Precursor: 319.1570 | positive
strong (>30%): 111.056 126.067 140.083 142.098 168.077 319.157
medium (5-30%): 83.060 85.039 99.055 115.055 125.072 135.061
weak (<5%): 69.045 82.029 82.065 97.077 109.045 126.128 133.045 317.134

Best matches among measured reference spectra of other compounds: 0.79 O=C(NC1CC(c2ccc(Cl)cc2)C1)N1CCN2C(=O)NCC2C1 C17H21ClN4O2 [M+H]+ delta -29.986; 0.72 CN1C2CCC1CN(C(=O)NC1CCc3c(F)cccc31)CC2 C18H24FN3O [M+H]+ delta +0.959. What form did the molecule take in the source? [M+H]+. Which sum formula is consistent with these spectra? C16H19FN4O2. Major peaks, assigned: 168.077 C7H10N3O2+; 142.098 C6H12N3O+; 135.061 C9H8F+; 126.067 C5H8N3O+; 115.055 C9H7+; 99.055 C4H7N2O+; 85.039 C3H5N2O+; 83.060 C4H7N2+. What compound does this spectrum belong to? N-[(1R,2S)-2-(4-fluorophenyl)cyclopropyl]-3-oxo-octahydroimidazo[1,5-a]pyrazine-7-carboxamide. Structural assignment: O=C(NC1CC1c1ccc(F)cc1)N1CCN2C(=O)NCC2C1. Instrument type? Bruker timsTOF Pro 2. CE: stepped 20/40/60 eV. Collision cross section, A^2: 173.7.
